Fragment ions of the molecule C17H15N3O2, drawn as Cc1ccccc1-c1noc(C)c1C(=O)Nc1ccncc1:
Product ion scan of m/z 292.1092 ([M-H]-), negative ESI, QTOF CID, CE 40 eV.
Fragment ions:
• 91.0559 — 2
• 93.0465 — 49
• 129.0584 — 20
• 130.0667 — 100
• 154.0661 — 3
• 156.0457 — 17
• 172.0766 — 8
